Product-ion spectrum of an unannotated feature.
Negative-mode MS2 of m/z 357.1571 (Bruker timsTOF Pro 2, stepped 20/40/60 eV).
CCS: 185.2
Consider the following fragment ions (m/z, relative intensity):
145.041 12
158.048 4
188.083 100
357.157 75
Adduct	[M-H]-
Formula	C18H22N4O4
Smiles	COCCN1CC(C(=O)N(C)Cc2nc3ccccc3c(=O)[nH]2)CC1=O
